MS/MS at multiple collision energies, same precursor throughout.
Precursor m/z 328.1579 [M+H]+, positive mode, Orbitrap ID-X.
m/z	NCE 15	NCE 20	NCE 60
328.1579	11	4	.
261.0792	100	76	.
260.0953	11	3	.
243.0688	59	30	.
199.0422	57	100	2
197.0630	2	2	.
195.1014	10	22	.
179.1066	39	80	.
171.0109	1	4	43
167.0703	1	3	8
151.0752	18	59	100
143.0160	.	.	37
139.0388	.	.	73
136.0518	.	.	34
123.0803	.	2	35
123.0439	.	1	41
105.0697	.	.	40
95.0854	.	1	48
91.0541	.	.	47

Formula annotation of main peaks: 260.0953 C11H18NO4S+, 243.0688 C11H15O4S+, 199.0422 C9H11O3S+, 179.1066 C11H15O2+, 151.0752 C9H11O2+, 123.0803 C8H11O+, 105.0697 C8H9+. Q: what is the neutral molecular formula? C16H25NO4S. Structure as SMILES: CCOc1cc(S(=O)(=O)NC2CCCC2)c(OCC)cc1C.
